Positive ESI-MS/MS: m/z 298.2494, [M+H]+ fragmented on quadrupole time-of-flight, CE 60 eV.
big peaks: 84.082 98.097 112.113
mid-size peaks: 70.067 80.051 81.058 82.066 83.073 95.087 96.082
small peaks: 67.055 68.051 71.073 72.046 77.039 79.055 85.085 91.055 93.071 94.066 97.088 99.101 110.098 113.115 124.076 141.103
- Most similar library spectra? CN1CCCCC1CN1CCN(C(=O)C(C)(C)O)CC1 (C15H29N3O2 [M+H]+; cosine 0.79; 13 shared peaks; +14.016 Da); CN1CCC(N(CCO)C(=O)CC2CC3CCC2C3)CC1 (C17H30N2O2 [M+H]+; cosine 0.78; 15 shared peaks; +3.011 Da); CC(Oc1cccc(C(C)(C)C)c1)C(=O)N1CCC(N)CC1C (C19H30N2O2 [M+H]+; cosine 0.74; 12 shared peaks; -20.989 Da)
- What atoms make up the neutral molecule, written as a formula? C16H31N3O2
- Main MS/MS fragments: 112.113 C7H14N+; 98.097 C6H12N+; 96.082 C6H10N+; 95.087 C7H11+; 84.082 C5H10N+; 82.066 C5H8N+; 81.058 C5H7N+; 70.067 C4H8N+
- Candidate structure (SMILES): CN(CC1(N(C)C)CCC1)C(=O)NC1CCCC1CCO
- What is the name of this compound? 3-{[1-(dimethylamino)cyclobutyl]methyl}-1-[2-(2-hydroxyethyl)cyclopentyl]-3-methylurea
